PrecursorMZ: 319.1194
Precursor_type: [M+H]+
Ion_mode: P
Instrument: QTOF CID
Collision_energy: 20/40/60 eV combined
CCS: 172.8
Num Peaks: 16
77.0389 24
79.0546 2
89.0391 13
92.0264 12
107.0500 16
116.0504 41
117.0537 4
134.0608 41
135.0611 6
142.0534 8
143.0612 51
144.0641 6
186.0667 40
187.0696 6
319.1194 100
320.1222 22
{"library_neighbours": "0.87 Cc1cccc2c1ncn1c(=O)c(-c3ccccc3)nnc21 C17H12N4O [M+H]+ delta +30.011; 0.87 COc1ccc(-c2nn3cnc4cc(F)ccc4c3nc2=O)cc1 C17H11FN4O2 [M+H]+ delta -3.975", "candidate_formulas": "C15H23FO2S2 (-0.7 ppm), C18H14N4O2 (+1.4 ppm), C7H17ClF2N8O2 (-3.1 ppm); 61 CHNOPSFCl formulas within 10 ppm", "formula": "C18H14N4O2", "diagnostic_ions": "77.0389 = phenyl", "groups": "methoxy; benzene ring; pyrimidine", "smiles": "COc1ccc(-c2nn3cnc4c(C)cccc4c3nc2=O)cc1", "name": "3-(4-methoxyphenyl)-8-methyl-2H-[1,2,4]triazino[2,3-c]quinazolin-2-one"}
